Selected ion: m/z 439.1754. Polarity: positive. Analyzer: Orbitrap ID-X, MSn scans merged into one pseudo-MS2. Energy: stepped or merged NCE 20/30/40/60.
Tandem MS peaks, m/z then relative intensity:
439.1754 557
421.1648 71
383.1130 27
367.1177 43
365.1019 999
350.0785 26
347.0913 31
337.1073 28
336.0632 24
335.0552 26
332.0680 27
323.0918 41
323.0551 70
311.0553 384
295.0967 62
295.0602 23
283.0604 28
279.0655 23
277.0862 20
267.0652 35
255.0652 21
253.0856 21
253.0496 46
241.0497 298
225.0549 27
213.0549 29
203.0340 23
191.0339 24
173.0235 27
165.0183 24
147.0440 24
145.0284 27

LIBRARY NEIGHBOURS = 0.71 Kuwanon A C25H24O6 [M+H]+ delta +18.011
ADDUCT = [M+H]+
NEUTRAL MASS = 438.1679
CANDIDATE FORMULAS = C25H26O7 (+0.6 ppm), C17H27F5O7 (+1.0 ppm), C11H29ClFN8O5P (+2.3 ppm); 108 CHNOPSFCl formulas within 5 ppm
FORMULA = C25H26O7
SMILES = c1c(O)ccc(-c2oc3c(CC(O)C(=C)C)c(O)cc(O)c3c(=O)c2CC=C(C)C)c1O
